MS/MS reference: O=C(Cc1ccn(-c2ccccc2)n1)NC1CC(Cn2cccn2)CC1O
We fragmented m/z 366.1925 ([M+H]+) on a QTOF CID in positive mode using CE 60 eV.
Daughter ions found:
77.0393 : 12% <C6H5+>; 79.0550 : 10% <C6H7+>; 96.0814 : 15% <C6H10N+>; 114.0918 : 11% <C6H12NO+>; 116.0502 : 10% <C8H6N+>; 117.0578 : 16% <C8H7N+>; 130.0660 : 25% <C9H8N+>; 157.0767 : 100% <C10H9N2+>
Collision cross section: 187.9
